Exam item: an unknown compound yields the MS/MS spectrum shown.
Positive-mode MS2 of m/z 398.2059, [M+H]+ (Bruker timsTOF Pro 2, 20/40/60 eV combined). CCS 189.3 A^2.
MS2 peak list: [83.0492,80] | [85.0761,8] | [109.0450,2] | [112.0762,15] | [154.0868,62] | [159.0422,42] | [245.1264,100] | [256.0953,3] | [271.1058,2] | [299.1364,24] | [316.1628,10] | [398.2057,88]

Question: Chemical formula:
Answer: C20H26F3N3O2
Question: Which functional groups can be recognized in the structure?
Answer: amide; tertiary amine; benzene ring; piperazine; trifluoromethyl
Question: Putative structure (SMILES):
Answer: C1CN(Cc2ccc(C(F)(F)F)cc2)CCN1C(=O)CCNC(=O)C1CC1C
Question: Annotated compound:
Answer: 2-methyl-N-[3-oxo-3-(4-{[4-(trifluoromethyl)phenyl]methyl}piperazin-1-yl)propyl]cyclopropane-1-carboxamide
